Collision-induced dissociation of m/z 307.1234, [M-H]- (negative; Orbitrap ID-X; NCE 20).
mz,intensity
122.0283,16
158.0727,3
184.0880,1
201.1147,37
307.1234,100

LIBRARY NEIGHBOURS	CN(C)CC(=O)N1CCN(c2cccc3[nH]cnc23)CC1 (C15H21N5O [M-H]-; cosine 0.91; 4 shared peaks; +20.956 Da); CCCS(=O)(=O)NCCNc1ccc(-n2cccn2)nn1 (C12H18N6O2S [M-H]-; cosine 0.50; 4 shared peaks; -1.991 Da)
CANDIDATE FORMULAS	C14H20N4O2S (-0.1 ppm), C22H16N2 (-2.2 ppm), C11H18F2N4O4 (+3.5 ppm), C9H20F4N4OS (+4.2 ppm); 16 CHNOPSFCl formulas within 5 ppm
FORMULA	C14H20N4O2S
FRAGMENTS	201.1147 C11H13N4-; 122.0283 C3H8NO2S-
SMILES	CCCS(=O)(=O)N1CCN(c2nc3ccccc3[nH]2)CC1
